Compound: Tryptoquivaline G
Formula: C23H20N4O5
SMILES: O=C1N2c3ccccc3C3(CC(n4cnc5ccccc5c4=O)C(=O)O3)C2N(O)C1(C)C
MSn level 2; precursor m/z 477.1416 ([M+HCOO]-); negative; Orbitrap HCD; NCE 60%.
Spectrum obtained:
M/Z | Intensity (%)
145.040 | 100
171.092 | 6
131.061 | 5
44.998 | 4
159.056 | 3
144.045 | 3
130.066 | 3
286.097 | 2
